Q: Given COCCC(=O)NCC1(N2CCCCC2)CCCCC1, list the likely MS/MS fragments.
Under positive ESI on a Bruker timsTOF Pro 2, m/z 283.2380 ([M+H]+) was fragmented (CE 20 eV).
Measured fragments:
(86.097,266) (C5H12N+)
(87.045,27) (C4H7O2+)
(95.086,48) (C7H11+)
(104.071,196) (C4H10NO2+)
(112.112,97) (C7H14N+)
(198.149,787) (C11H20NO2+)
(283.238,999) (C16H31N2O2+)
